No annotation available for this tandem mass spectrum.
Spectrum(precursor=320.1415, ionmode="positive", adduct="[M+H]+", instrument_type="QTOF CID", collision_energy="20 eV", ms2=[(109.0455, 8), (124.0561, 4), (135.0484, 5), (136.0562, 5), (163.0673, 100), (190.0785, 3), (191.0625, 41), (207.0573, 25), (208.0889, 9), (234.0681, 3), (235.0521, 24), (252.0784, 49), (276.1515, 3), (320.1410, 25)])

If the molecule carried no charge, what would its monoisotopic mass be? 319.1332. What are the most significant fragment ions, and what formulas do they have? 252.0784 C11H11FN3O3+; 235.0521 C11H8FN2O3+; 207.0573 C10H8FN2O2+; 191.0625 C10H8FN2O+; 163.0673 C9H8FN2+. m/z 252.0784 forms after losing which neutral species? C5H8. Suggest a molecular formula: C16H18FN3O3. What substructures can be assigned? amide; benzene ring; aryl fluoride. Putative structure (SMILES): O=C(Cn1c(Cc2ccc(F)cc2)noc1=O)NC1CCCC1. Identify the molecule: N-cyclopentyl-2-{3-[(4-fluorophenyl)methyl]-5-oxo-4,5-dihydro-1,2,4-oxadiazol-4-yl}acetamide.
